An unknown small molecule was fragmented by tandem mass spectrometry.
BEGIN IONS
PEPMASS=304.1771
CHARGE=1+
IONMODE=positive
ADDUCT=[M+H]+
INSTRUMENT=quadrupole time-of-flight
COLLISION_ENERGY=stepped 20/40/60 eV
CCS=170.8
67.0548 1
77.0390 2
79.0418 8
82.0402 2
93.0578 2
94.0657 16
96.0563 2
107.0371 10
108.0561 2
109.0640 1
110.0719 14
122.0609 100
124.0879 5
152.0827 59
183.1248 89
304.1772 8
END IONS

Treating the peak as [M+H]+ leaves a neutral of 304.1771 - 1.0073 = 303.1698 Da.
Of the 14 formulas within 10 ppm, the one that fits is C15H21N5O2 (+1.0 ppm, RDBE 8).
Fragment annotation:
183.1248 C8H15N4O+, loss of C7H7NO
152.0827 C7H10N3O+, loss of C8H12N2O
122.0609 C7H8NO+, loss of C8H14N4O
110.0719 C5H8N3+, loss of C10H14N2O2
94.0657 C6H8N+, loss of C9H14N4O2
Cleaved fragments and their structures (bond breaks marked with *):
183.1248 *N(C)CC1OCCC1c1ncn[nH]1
152.0827 *CC1OCCC1c1ncn[nH]1
122.0609 *C(=O)c1cc[nH]c1CC
110.0719 *CCC(*)c1ncn[nH]1
Our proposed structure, CCc1[nH]ccc1C(=O)N(C)CC1OCCC1c1ncn[nH]1, matches the formula C15H21N5O2.
